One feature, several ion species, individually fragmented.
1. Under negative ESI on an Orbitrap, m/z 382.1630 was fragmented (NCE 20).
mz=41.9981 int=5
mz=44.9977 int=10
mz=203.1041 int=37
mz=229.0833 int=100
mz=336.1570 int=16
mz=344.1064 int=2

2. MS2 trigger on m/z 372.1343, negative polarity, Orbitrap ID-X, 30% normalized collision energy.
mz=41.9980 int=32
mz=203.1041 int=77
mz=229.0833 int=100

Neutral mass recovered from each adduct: 337.1648 from 382.1630 as [M+HCOO]-; 337.1649 from 372.1343 as [M+Cl]-.
Q: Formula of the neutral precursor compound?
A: C17H19N7O
Q: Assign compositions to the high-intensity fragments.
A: from the [M+Cl]- precursor, 229.0833 C10H9N6O-; 203.1041 C9H11N6-; 41.9980 CNO-
Q: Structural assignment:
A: Cc1ccc(NC(=O)NCCNc2ccc(-n3cccn3)nn2)cc1
Q: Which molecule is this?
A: 1-(2-((6-(1H-pyrazol-1-yl)pyridazin-3-yl)amino)ethyl)-3-(p-tolyl)urea
